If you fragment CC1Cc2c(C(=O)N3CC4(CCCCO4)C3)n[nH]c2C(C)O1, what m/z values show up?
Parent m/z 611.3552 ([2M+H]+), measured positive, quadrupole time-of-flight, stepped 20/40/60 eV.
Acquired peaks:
128.1093 = 0.03
179.0824 = 0.22 "C9H11N2O2+"
306.1820 = 1.00 "C16H24N3O3+"
CCS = 260.7
